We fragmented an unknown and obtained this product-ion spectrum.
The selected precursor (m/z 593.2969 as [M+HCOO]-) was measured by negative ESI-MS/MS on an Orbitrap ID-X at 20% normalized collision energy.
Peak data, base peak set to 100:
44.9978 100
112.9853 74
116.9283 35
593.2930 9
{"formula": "C30H44O9", "smiles": "COC1CC(OC2CCC3(C=O)C4CCC5(C)C(C6=CC(=O)OC6)CCC5(O)C4CCC3(O)C2)OC(C)C1O", "name": "Cymarin"}
